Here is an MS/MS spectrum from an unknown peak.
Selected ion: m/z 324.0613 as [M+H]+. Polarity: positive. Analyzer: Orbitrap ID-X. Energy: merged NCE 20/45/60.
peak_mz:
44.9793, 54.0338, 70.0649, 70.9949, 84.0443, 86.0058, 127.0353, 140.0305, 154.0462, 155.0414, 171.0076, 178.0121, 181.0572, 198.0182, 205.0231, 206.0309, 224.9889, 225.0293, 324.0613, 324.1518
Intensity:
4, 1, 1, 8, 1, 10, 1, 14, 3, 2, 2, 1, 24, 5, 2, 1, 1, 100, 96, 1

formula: C14H11F2N3O2S
smiles: O=C1CCC(=O)N1Cc1csc(Nc2c(F)cccc2F)n1
